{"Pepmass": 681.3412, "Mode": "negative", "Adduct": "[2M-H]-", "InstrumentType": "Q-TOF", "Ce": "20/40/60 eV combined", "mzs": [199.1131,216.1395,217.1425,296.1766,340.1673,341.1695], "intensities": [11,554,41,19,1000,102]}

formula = C19H23N3O3
rdbe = 10
groups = carboxylic acid, amide, benzene ring, pyrazole
smiles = CC1(C)CCC(CC(=O)Nc2ccn(CC(=O)O)n2)c2ccccc21
